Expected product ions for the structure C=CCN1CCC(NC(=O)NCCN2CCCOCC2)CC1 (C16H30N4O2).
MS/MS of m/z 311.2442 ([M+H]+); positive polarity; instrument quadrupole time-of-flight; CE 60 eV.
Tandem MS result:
dominant (above 30% of base peak): 82.066 [C5H8N+], 96.082 [C6H10N+], 99.056 [C4H7N2O+], 124.113 [C8H14N+], 125.071 [C6H9N2O+], 127.087 [C6H11N2O+], 143.083 [C6H11N2O2+] | intermediate (5-30%): 70.029 [C3H4NO+], 84.081 [C5H10N+], 100.076 [C5H10NO+], 113.071 [C5H9N2O+], 122.097 [C8H12N+]
CCS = 183.8
